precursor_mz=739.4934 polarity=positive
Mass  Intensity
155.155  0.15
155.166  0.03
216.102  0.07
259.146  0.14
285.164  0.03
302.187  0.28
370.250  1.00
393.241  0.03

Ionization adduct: [2M+H]+. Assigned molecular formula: C22H31N3O2. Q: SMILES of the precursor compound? Cc1cc(C)cc(N2CCC(C(=O)N3CCN(C4CCCC4)CC3)C2=O)c1. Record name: 3-(4-cyclopentylpiperazine-1-carbonyl)-1-(3,5-dimethylphenyl)pyrrolidin-2-one. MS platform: Bruker timsTOF Pro 2. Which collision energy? 60 eV. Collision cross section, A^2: 274.9.
